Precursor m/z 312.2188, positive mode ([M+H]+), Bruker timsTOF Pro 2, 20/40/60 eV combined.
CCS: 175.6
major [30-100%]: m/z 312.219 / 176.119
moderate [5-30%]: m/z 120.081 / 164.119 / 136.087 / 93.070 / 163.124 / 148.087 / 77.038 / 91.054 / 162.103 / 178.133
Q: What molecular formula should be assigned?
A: C18H25N5
Q: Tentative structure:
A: CCc1ccc(CN2CCCC(c3nnc4n3CCC4)C2)nc1
